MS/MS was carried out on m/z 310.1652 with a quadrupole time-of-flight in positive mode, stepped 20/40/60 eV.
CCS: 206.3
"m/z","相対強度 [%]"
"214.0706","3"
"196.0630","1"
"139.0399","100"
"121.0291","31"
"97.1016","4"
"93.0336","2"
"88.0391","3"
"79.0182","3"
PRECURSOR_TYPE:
[M+H]+
Monoisotopic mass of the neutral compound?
309.1576
Possible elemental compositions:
C12H19F4N5 (+0.9 ppm), C16H23NO5 (+1.0 ppm), C17H19N5O (-3.4 ppm), C15H24N3O2P (-8.7 ppm), C14H22F3NO3 (+8.9 ppm); 21 CHNOPSFCl formulas within 10 ppm
Determine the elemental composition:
C16H23NO5
What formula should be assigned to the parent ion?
C16H24NO5+
Fragment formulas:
139.0399 C7H7O3+; 121.0291 C7H5O2+; 97.1016 C7H13+
List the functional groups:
carboxylic acid; amide; furan
Elucidated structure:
Cc1oc(CNC(=O)COC2CCCC(C)C2)cc1C(=O)O
